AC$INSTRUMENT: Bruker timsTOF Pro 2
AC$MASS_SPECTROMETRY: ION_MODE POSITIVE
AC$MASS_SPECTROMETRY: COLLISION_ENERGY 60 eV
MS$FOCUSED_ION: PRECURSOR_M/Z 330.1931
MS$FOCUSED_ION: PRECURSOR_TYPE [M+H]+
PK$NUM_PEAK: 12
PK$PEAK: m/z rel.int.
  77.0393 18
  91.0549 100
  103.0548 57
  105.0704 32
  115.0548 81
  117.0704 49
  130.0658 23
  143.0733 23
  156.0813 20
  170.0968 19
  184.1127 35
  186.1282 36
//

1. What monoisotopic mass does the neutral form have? 329.1852
2. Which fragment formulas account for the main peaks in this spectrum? 186.1282 C13H16N+, 117.0704 C9H9+, 115.0548 C9H7+, 103.0548 C8H7+, 91.0549 C7H7+
3. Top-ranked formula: C17H23N5O2
4. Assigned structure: COC(CN1CCCC(n2cnc(C(N)=O)n2)C1)c1ccccc1
